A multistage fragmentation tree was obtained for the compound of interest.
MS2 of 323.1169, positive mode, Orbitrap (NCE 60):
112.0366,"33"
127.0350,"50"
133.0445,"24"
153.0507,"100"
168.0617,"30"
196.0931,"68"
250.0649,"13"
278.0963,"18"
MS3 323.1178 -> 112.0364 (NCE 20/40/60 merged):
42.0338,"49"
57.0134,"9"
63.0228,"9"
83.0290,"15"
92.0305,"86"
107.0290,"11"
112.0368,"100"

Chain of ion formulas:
C14H16F5N2O+ -(C11H11F2NO)-> C3H5F3N+
1. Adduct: [M+H]+
2. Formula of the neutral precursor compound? C14H15F5N2O
3. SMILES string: O=C1C(N)CCC(c2cccc(F)c2F)CN1CC(F)(F)F
